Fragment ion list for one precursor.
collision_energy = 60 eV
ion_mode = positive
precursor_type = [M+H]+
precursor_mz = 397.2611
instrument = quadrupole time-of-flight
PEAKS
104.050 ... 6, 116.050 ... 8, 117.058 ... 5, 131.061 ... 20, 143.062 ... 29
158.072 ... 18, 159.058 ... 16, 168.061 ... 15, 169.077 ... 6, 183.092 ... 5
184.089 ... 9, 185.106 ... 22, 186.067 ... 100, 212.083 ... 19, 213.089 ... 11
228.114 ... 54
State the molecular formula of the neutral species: C23H32N4O2. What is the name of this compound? 3-(oxan-2-yl)-N-[1-phenyl-5-(propan-2-yl)-1H-pyrazol-4-yl]piperidine-1-carboxamide. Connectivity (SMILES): CC(C)c1c(NC(=O)N2CCCC(C3CCCCO3)C2)cnn1-c1ccccc1.
